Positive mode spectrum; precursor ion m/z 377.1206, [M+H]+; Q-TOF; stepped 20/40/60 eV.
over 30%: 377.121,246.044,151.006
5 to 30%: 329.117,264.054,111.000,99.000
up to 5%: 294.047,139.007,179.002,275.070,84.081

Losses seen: CH4S (methanethiol) to 329.117. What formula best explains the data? C18H21ClN4OS. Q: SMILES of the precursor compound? CSC1CCN(C(=O)c2nc(C3CC3)n(-c3ccccc3Cl)n2)CC1.
